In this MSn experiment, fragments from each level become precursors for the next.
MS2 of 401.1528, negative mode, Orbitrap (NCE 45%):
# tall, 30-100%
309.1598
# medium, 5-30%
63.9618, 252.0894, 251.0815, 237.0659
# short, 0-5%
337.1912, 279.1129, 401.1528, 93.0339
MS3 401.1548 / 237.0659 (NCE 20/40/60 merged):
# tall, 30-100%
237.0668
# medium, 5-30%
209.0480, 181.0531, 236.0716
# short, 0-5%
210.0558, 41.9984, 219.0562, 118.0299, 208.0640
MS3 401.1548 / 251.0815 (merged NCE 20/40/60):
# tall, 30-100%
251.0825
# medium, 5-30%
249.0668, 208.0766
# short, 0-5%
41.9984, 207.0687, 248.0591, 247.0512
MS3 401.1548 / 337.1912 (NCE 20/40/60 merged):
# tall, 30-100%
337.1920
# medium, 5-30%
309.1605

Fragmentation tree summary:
C21H25N2O4S-, minus C7H16O2S gives C14H9N2O2-
C21H25N2O4S-, minus C6H14O2S gives C15H11N2O2-
C21H25N2O4S-, minus O2S gives C21H25N2O2-
Question: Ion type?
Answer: [M-H]-
Question: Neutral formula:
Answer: C21H26N2O4S
Question: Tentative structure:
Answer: CCCCOc1ccc(C(=O)Nc2cc(N3CCCS3(=O)=O)ccc2C)cc1
